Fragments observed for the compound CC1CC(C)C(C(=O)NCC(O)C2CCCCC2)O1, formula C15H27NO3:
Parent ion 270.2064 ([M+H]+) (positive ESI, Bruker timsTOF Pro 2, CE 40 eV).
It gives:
strong (>30%): 99.0812
medium (5-30%): 109.1023 126.1285 81.0706
weak (<5%): 83.0861 79.0543 109.0662 124.1130 67.0550 107.0863
Collision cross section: 165.9
